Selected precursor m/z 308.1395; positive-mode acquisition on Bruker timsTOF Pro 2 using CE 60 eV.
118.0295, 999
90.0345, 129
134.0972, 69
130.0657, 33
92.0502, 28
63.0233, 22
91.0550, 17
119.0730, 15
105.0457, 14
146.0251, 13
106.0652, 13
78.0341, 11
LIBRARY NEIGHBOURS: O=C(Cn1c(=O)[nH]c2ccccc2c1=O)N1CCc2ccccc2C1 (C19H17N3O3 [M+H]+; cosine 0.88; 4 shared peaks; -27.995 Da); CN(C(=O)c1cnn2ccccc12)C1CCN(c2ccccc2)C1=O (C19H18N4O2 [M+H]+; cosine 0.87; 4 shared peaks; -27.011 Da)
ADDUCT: [M+H]+
NEUTRAL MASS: 307.1321
FORMULA: C18H17N3O2
FRAGMENTS: 134.0972 C9H12N+; 118.0295 C7H4NO+; 90.0345 C6H4N+
SMILES: CC1(C)CN(C(=O)c2nccc3occc23)C1c1cccnc1
